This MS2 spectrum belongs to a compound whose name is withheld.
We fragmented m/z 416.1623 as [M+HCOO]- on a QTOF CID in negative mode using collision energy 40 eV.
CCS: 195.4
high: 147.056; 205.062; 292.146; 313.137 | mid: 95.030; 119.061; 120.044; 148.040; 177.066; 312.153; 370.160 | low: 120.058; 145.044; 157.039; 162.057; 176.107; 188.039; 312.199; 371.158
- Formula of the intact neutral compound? C20H22FN3O3
- In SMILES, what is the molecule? NC(=O)COc1cccc(CNC(=O)N2CCCC2c2cccc(F)c2)c1
